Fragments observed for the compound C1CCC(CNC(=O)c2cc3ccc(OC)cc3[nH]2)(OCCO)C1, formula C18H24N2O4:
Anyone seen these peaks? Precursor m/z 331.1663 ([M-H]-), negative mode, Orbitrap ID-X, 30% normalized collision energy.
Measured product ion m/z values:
          MZ       I(rel)   Annotation
    269.1273          100  C16H17N2O2-
    254.1040           75  C15H14N2O2-
    316.1405           48  C17H20N2O4-
    331.1639           40  C18H23N2O4-
     59.0131           12      C2H3O2-
    146.0598           11      C9H8NO-
    131.0365           11      C8H5NO-
     61.0287            5      C2H5O2-
